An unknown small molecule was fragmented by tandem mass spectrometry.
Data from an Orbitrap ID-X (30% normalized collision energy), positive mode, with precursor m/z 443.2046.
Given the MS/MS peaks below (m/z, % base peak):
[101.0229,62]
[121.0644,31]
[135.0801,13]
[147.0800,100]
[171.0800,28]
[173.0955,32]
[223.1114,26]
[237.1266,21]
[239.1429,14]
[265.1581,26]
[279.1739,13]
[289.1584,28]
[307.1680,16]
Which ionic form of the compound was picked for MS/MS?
[M+H-H2O]+
Give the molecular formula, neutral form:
C25H32O8
Can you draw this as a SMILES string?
CC12C=CC(=O)C=C1CCC1C2C(O)CC2(C)C1CCC2(O)C(=O)COC(=O)CCC(=O)O
What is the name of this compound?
Prednisolone hemisuccinate
